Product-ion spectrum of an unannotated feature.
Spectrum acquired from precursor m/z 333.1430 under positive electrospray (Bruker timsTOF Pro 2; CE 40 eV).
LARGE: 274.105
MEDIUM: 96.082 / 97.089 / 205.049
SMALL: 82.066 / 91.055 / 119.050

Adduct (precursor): [M+H]+. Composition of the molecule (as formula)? C15H19F3N2O3. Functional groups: amide; tertiary amine; benzene ring; pyrrolidine; trifluoromethyl. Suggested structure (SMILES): CNC(=O)C1CCCN1CCOc1ccc(OC(F)(F)F)cc1.
